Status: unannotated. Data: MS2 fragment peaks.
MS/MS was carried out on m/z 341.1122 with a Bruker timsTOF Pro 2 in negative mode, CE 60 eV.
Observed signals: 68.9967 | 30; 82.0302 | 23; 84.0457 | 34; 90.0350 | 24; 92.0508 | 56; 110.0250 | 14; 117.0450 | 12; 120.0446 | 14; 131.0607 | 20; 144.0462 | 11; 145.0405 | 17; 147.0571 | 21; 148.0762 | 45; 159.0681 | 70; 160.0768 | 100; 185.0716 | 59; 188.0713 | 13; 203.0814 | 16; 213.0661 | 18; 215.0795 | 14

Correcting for [M-H]-, the parent compound comes out at 341.1122 + 1.0073 = 342.1195 Da.
76 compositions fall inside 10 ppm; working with C16H17F3N2O3 (+1.0 ppm; RDBE 8).
Peak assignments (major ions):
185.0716 C11H9N2O-, loss of C5H7F3O2
160.0768 C10H10NO-, loss of C6H6F3NO2
159.0681 C10H9NO-, loss of C6H7F3NO2
148.0762 C9H10NO-, loss of C7H6F3NO2
92.0508 C6H6N-, loss of C10H10F3NO3
84.0457 C4H6NO-, loss of C12H10F3NO2
68.9967 CF3-, loss of C15H16N2O3
Likely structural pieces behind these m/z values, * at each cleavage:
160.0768 *c1cccc(NC(=O)C2CC2)c1
159.0681 *c1cccc(NC(=O)C2CC2)c1
92.0508 *Nc1cccc(*)c1
84.0457 *NC(=O)C1CC1
What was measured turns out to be OC1(C(F)(F)F)CCN(C(=O)c2cccc(NC(=O)C3CC3)c2)C1, i.e. C16H17F3N2O3.
